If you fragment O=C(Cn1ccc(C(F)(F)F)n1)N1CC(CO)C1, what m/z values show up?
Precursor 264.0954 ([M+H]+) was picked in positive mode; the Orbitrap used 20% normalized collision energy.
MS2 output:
<peak_mz>70.0650 71.0490 82.0650 128.0706 149.0321 167.0427 177.0271 194.0536 206.0536 264.0954</peak_mz>
<relInt>171 75 32 34 173 55 30 39 775 999</relInt>
